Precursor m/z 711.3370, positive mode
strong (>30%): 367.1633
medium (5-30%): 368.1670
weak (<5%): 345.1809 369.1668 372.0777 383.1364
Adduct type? [2M+Na]+. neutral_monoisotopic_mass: 344.1736. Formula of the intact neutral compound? C19H24N2O4. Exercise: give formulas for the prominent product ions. 367.1633 C19H24N2NaO4+. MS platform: Bruker timsTOF Pro 2. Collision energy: 20/40/60 eV combined. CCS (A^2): 248.3.
